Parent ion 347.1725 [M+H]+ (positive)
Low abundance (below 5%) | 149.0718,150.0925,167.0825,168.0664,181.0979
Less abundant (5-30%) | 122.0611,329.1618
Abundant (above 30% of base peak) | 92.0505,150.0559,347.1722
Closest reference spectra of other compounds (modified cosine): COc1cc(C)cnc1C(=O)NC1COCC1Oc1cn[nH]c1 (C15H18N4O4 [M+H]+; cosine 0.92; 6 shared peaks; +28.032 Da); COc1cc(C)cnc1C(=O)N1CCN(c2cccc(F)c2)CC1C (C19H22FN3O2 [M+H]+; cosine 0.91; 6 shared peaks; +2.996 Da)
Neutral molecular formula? C17H22N4O4
Q: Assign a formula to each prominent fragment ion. 329.1618 C17H21N4O3+, 181.0979 C9H13N2O2+, 150.0925 C9H12NO+, 150.0559 C8H8NO2+, 122.0611 C7H8NO+, 92.0505 C6H6N+
List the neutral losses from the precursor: H2O (water) to 329.1618
Q: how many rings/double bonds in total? 9
Connectivity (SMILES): CCn1cc(OC2COCC2NC(=O)c2ncc(C)cc2OC)cn1
Which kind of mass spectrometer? Bruker timsTOF Pro 2
Collision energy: 20/40/60 eV combined
Collision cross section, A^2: 182.1
